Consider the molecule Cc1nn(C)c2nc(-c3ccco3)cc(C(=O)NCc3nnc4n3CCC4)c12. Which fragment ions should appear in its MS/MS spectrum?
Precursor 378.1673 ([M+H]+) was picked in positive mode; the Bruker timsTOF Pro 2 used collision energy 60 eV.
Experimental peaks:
above 30% of base peak: [184.0876 [C11H10N3+], 212.0826 [C12H10N3O+]]
5-30%: [81.0336, 89.0387, 110.0718 [C5H8N3+], 116.0502, 122.0715 [C6H8N3+], 130.0649, 142.0531, 143.0608, 144.0445, 156.0681, 157.0769, 158.0730 [C9H8N3+], 169.0638, 170.0694, 171.0556, 183.0792, 186.0675 [C10H8N3O+], 197.0590]
CCS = 198.6
